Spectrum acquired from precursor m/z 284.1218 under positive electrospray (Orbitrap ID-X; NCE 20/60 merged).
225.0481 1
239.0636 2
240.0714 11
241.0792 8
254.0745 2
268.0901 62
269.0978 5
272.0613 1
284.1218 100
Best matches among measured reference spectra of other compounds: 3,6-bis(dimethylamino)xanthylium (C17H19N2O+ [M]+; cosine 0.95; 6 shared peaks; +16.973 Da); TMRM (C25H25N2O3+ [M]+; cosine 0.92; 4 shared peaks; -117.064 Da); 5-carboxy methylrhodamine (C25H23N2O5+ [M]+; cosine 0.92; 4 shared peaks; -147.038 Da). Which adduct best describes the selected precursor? [M]+. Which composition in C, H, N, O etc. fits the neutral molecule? C16H18N3S+. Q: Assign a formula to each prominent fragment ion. 268.0901 C15H14N3S+, 241.0792 C14H13N2S+, 240.0714 C14H12N2S+. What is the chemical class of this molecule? Organoheterocyclic compounds / Benzothiazines. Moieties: aniline nitrogen, benzene ring. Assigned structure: CN(C)c1ccc2nc3ccc(=[N+](C)C)cc-3sc2c1.
